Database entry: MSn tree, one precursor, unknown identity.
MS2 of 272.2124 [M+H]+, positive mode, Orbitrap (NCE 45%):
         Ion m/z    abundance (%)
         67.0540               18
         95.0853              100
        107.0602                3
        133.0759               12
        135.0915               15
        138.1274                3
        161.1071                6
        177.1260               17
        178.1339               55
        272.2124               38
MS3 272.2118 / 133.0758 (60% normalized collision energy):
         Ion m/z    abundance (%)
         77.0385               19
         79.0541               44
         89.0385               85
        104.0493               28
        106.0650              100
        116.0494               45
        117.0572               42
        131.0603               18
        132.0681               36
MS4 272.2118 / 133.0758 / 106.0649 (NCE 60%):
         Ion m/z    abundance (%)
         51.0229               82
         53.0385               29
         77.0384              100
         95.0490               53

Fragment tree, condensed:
C17H26N3+, minus C9H17N gives C8H9N2+, minus CHN gives C7H8N+
1. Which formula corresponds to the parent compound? C17H25N3
2. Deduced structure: C1CN(C2CC3CCC2C3)CCN1c1ccc(N)cc1
